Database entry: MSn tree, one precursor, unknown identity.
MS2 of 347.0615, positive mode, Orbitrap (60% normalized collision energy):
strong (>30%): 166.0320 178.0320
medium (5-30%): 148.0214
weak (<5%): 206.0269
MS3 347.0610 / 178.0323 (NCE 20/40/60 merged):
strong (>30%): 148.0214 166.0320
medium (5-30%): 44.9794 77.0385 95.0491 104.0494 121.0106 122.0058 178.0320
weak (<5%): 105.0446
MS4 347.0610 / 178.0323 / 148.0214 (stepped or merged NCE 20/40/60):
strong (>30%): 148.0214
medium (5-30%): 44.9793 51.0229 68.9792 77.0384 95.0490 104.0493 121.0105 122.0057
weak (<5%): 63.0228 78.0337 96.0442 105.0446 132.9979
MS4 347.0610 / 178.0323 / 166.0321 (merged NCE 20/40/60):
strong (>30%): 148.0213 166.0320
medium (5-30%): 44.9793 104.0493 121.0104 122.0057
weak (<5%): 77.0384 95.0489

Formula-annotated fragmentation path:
C17H16ClN2O2S+, minus C8H8ClNO gives C9H8NOS+, minus CH2O gives C8H6NS+
C17H16ClN2O2S+, minus C8H8ClNO gives C9H8NOS+, minus C gives C8H8NOS+
1. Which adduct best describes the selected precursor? [M+H]+
2. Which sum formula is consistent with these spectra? C17H15ClN2O2S
3. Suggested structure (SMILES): Cc1cc2c(=O)n(CC(=O)Nc3cc(Cl)ccc3C)ccc2s1
